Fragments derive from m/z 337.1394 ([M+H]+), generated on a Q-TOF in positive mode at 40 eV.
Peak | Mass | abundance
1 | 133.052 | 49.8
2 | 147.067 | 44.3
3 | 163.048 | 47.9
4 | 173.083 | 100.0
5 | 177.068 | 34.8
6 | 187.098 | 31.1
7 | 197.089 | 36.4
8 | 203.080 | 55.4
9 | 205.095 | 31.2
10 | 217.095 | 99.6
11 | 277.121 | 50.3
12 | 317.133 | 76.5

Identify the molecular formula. C15H15F3N6. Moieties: aniline nitrogen; nitrile; piperidine; imidazole; trifluoromethyl. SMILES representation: c1cnc(N2CCCC(c3nc(C(F)(F)F)cn3C)C2)c(C#N)n1.
